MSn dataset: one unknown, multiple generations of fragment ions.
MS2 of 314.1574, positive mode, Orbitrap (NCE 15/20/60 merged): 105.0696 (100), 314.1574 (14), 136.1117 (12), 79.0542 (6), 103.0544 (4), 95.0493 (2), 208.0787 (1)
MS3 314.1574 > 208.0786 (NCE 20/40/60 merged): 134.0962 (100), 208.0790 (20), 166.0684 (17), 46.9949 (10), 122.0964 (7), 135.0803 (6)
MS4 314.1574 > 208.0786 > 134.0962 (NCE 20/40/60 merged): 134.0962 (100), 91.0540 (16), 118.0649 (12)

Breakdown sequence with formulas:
C19H24NOS+ -(C8H10)-> C11H14NOS+ -(C2H2OS)-> C9H12N+
Fragmented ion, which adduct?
[M+H]+
So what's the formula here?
C19H23NOS
What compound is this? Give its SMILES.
C(=O)(CSCc1ccccc1C)Nc1c(C)cc(C)cc1C
